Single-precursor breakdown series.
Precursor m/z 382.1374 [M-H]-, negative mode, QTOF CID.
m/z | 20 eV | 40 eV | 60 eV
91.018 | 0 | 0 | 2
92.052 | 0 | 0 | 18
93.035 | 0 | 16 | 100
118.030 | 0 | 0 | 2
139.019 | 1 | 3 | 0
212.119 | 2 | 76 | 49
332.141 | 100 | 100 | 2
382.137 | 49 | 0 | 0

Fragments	332.141 C20H18N3O2-, 212.119 C13H14N3-
Formula	C21H19F2N3O2
Name	N-(3-cyclopropyl-4-methyl-1-phenyl-1H-pyrazol-5-yl)-2-(difluoromethoxy)benzamide
Smiles	Cc1c(C2CC2)nn(-c2ccccc2)c1NC(=O)c1ccccc1OC(F)F
